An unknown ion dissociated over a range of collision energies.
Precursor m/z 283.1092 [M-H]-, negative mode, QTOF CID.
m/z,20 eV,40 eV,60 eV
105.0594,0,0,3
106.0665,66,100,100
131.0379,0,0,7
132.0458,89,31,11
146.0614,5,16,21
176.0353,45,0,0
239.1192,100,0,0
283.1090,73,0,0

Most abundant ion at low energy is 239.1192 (C15H15N2O-); at high energy it is 106.0665 (C7H8N-).
Q: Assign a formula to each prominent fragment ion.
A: 239.1192 C15H15N2O-; 176.0353 C9H6NO3-; 146.0614 C9H8NO-; 132.0458 C8H6NO-; 106.0665 C7H8N-
Q: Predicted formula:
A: C16H16N2O3
Q: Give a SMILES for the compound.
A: Cc1ccc(CC(=O)Nc2ccc(C(=O)O)c(C)c2)cn1
